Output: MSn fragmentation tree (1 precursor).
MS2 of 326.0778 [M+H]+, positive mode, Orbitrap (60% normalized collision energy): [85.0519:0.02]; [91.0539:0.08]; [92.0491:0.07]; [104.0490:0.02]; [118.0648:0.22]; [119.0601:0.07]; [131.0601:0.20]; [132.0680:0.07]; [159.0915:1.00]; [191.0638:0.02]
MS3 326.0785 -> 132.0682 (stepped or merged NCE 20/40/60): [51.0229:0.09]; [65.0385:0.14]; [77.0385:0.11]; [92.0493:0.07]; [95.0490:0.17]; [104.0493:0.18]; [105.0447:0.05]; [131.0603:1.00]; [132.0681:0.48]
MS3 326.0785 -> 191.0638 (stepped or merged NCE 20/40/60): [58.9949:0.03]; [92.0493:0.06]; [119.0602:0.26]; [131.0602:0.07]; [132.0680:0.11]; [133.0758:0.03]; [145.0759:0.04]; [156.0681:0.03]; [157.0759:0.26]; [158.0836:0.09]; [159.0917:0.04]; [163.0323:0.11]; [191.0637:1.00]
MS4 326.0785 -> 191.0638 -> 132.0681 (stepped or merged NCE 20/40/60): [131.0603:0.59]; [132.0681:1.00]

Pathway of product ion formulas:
C17H16N3S2+ -(C9H8NS2)-> C8H8N2+
C17H16N3S2+ -(C7H5NS)-> C10H11N2S+ -(C2H3S)-> C8H8N2+
What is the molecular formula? C17H15N3S2
Connectivity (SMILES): CCn1c(CSc2nc3ccccc3s2)nc2ccccc21
